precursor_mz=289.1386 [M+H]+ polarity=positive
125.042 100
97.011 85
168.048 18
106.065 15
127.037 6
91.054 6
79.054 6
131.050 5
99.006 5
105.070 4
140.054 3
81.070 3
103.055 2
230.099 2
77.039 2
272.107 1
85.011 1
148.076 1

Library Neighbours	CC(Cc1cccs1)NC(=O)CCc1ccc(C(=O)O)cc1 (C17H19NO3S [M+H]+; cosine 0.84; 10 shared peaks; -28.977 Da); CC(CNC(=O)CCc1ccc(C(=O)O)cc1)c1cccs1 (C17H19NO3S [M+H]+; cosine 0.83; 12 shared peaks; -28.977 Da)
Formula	C16H20N2OS
Fragments	168.048 C8H10NOS+, 125.042 C7H9S+, 106.065 C7H8N+, 97.011 C5H5S+, 91.054 C7H7+
Diagnostic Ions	91.054 = benzyl/tropylium
Rdbe	8
Smiles	CC(Cc1cccs1)NC(=O)CC(N)c1ccccc1
Instrument	Bruker timsTOF Pro 2
Collision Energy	stepped 20/40/60 eV
Ccs	169.7
